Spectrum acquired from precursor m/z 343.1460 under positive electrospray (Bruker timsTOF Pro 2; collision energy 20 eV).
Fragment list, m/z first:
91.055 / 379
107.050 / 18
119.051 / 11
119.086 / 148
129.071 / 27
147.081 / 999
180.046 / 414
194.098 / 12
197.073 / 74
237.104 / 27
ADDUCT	[M+H]+
CANDIDATE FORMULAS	C19H19FN2O3 (+2.2 ppm), C15H28Cl2O4 (+6.6 ppm), C14H22N4O4S (+7.4 ppm), C16H20F6O (-9.1 ppm); 66 CHNOPSFCl formulas within 10 ppm
FORMULA	C19H19FN2O3
FRAGMENTS	197.073 C9H10FN2O2+; 180.046 C9H7FNO2+
SMILES	C=CCOc1ccccc1CNC(=O)c1ccc(F)c(NC(C)=O)c1
